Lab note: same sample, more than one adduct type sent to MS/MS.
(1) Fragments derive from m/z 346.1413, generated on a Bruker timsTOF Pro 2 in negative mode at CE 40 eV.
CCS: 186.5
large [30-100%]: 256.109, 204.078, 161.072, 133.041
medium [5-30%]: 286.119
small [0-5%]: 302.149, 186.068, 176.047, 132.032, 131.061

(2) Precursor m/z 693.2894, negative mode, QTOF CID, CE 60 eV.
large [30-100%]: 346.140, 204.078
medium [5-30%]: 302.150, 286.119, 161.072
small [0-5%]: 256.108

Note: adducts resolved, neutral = 347.1486 from 346.1413 as [M-H]-, 347.1483 from 693.2894 as [2M-H]-.
FORMULA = C17H21N3O5
FRAGMENTS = from the [2M-H]- precursor, 346.140 C17H20N3O5-; 302.150 C16H20N3O3-; 286.119 C15H16N3O3-; 204.078 C10H10N3O2-; 161.072 C9H9N2O-
SMILES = O1CCC(CC(=O)O)(NC(=O)c2ccc3[nH]c(=O)n(CC)c3c2)CC1
